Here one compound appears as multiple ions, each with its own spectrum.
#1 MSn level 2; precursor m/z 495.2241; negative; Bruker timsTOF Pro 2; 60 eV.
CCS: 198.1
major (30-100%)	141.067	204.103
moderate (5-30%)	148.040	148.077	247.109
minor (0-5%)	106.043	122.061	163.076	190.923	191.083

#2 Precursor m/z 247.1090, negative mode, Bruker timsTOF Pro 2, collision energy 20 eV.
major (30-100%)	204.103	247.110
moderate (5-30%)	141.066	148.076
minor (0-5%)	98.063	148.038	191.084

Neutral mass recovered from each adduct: 248.1157 from 495.2241 as [2M-H]-; 248.1163 from 247.1090 as [M-H]-.
formula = C13H16N2O3
fragments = from the [2M-H]- precursor, 247.109 C13H15N2O3-; 204.103 C12H14NO2-; 148.077 C9H10NO-; 148.040 C8H6NO2-; 141.067 C6H9N2O2-
smiles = N1(Cc2cccc(O)c2)C(=O)NC(C)C(C)C1=O
